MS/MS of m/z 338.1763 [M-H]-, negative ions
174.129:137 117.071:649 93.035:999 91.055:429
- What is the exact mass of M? 339.1834
- What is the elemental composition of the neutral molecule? C21H25NO3
- Parent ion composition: C21H24NO3-
- Can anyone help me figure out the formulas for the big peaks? 117.071 C9H9-; 93.035 C6H5O-; 91.055 C7H7-
- The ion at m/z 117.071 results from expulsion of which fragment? C12H15NO3
- Proposed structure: O=C(O)c1ccccc1OCCN1CCC(Cc2ccccc2)CC1
- Compound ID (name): 2-[2-(4-benzylpiperidin-1-yl)ethoxy]benzoic acid
- MS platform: Bruker timsTOF Pro 2
- CE: 40 eV
- CCS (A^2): 185.4
